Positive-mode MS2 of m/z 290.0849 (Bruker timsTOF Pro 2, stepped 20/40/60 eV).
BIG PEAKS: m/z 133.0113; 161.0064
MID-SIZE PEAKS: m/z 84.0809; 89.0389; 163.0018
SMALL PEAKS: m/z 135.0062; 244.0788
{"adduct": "[M+H]+", "formula": "C15H15NO3S", "smiles": "O=C(NC1(C(=O)O)CCCC1)c1ccc2sccc2c1"}
